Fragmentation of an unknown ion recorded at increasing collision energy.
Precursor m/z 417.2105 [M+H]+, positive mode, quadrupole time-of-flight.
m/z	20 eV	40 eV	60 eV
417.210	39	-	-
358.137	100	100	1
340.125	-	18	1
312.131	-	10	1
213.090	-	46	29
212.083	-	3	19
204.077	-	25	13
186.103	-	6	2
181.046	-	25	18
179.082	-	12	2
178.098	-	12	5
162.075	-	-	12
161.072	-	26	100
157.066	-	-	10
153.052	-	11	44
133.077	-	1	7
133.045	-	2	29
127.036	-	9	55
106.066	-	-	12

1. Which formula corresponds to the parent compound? C22H26F2N4O2
2. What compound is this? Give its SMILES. CC(C)NC(=O)c1cnn2c1CC(CNC(=O)C1CC1c1c(F)cccc1F)CC2
